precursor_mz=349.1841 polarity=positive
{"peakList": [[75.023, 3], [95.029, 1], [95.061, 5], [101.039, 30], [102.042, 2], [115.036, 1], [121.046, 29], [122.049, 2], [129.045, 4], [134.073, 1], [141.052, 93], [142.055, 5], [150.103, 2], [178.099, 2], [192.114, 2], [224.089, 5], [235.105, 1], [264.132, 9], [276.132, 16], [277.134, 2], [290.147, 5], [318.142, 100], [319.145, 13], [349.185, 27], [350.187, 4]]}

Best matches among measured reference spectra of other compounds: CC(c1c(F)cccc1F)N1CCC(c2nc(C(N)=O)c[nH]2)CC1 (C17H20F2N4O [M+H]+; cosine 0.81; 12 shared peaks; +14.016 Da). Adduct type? [M+H]+. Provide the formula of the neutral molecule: C18H22F2N4O. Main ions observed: 318.142 C17H18F2N3O+, 276.132 C15H16F2N3+, 141.052 C8H7F2+. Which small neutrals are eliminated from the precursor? CH5N (methylamine) to 318.142. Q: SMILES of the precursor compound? CN1C(=O)CCC(NCCc2ccc(F)cc2F)C1c1ccnn1C. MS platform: Bruker timsTOF Pro 2. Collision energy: stepped 20/40/60 eV. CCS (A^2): 178.7.
